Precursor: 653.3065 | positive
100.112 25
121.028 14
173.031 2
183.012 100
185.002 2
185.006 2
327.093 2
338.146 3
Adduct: [2M+Na]+
Neutral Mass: 315.1583
Formula: C17H21N3O3
Precursor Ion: C34H42N6NaO6+
Smiles: O=C(NCc1cccc(OC(C)C)c1)Nc1ccc(=O)n(C)c1
Instrument: Bruker timsTOF Pro 2
Collision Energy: 60 eV
Ccs: 244.4
